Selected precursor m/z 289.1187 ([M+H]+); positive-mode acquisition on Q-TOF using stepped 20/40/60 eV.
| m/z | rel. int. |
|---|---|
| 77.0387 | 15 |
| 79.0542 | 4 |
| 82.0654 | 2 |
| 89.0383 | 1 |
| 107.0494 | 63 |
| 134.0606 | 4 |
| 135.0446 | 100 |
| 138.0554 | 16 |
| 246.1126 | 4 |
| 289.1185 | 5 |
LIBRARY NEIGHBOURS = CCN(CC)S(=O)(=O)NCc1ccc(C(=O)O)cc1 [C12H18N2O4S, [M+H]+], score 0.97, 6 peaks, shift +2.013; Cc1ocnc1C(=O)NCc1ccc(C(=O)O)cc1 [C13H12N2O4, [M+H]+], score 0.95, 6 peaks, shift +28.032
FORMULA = C15H16N2O4
DIAGNOSTIC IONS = 77.0387 = phenyl
SMILES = CC(C)c1ocnc1C(=O)NCc1ccc(C(=O)O)cc1
